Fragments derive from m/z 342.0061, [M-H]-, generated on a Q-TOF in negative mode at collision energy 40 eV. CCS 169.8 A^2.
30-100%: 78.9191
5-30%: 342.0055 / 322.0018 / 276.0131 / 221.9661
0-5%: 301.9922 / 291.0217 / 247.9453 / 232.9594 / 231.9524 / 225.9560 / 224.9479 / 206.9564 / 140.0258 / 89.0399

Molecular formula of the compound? C13H12BrF2N3O
Best-matching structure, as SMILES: CC(C)(C(=O)Nc1ccc2cc(Br)cnc2n1)C(F)F
Give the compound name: N-(6-bromo-1,8-naphthyridin-2-yl)-3,3-difluoro-2,2-dimethylpropanamide
